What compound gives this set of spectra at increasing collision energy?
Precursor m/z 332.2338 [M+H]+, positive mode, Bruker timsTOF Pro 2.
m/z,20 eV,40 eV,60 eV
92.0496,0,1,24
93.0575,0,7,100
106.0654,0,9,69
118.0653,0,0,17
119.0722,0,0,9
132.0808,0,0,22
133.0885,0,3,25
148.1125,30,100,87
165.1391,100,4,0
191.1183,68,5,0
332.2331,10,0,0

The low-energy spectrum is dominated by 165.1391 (C10H17N2+), the high-energy spectrum by 93.0575 (C6H7N+).
- Assigned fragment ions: 191.1183 C11H15N2O+, 165.1391 C10H17N2+, 148.1125 C10H14N+, 133.0885 C9H11N+, 132.0808 C9H10N+, 118.0653 C8H8N+, 106.0654 C7H8N+, 93.0575 C6H7N+
- State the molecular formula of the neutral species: C19H29N3O2
- Structure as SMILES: CC(C)CC(NC(=O)NC1CCOC(C2CC2)C1)c1ccccn1
